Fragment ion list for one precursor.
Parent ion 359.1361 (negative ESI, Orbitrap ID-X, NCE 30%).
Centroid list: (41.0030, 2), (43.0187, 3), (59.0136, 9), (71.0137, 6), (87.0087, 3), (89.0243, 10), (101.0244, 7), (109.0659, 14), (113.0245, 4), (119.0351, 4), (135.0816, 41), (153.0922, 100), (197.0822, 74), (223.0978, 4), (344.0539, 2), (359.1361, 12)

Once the [M-H]- adduct is accounted for, M = 359.1361 + 1.0073 = 360.1434 Da.
A 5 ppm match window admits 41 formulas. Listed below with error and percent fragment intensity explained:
C17H20N4O5 0.0 ppm, 99%
C17H28O4S2 +1.3 ppm, 99%
C11H21N8O4P +2.9 ppm, 99%
C16H24O9 +3.7 ppm, 99%
Fragment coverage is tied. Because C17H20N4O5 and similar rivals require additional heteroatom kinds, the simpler C16H24O9 is chosen (+3.7 ppm; RDBE 5).
Key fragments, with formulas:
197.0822 C10H13O4-, loss of an anhydrohexose (C6H10O5)
153.0922 C9H13O2-, loss of C7H10O7
135.0816 C9H11O-, loss of C7H12O8
109.0659 C7H9O-, loss of C9H14O8
89.0243 C3H5O3-, loss of C13H18O6
These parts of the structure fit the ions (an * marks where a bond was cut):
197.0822 *OC1OC=C(C(=O)O)C2CCC(C)C12
135.0816 *C1=COC(*)C2C(C)CCC12
Final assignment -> 8-Epideoxyloganic acid, C16H24O9, CC1CCC2C(C(=O)O)=COC(OC3OC(CO)C(O)C(O)C3O)C12
Biosynthetic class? Terpenoids; Monoterpenoids; Iridoids monoterpenoids
Known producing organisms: Argylia radiata, Nepeta cataria and 6 more
